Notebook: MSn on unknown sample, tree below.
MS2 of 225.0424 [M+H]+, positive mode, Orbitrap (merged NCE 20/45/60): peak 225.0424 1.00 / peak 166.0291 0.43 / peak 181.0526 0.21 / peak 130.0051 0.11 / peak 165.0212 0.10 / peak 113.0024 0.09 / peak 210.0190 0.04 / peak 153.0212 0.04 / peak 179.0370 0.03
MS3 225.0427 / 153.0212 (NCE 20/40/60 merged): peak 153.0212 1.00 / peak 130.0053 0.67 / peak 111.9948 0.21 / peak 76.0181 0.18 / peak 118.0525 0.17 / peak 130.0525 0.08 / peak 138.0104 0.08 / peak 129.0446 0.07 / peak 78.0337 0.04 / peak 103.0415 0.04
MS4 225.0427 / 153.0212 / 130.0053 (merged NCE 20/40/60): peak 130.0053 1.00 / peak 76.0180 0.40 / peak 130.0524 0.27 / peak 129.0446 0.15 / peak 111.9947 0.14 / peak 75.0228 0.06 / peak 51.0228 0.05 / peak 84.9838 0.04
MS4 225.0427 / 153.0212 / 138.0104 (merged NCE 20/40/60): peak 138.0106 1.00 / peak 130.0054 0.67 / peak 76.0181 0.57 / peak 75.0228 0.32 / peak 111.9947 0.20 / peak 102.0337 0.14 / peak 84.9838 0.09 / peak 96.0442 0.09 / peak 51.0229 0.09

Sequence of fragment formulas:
C10H10ClN2O2+, minus C3H4O2 gives C7H6ClN2+, minus HN gives C7H5ClN+
{"formula": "C10H9ClN2O2", "smiles": "CCc1nc2ccc(Cl)cn2c1C(=O)O", "name": "6-chloro-2-ethylimidazo[1,2-a]pyridine-3-carboxylic acid"}
